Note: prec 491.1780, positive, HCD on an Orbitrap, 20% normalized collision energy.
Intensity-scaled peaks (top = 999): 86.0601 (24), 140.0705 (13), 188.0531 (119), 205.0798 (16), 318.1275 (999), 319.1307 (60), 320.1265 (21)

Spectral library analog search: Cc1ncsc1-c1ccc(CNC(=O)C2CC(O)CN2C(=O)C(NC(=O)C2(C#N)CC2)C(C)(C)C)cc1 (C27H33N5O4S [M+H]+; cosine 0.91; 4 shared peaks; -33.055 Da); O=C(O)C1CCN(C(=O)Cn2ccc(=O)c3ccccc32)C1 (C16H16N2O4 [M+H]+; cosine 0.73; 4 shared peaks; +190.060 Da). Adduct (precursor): [M+H]+. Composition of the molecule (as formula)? C23H30N4O4S2. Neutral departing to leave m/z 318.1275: C7H11NO2S. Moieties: amide, alcohol, thiol, benzene ring, pyrrolidine, thiazole. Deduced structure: CC(=O)NC(C(=O)N1CC(O)CC1C(=O)NCc1ccc(-c2scnc2C)cc1)C(C)(C)S.
